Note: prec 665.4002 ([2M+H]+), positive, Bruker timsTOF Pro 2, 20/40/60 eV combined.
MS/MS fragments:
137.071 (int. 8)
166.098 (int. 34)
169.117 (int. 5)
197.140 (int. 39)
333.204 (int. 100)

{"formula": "C16H24N6O2", "smiles": "Cc1cc(CC(=O)N(C)CC2OCCC2c2nc(C)n[nH]2)n(C)n1"}
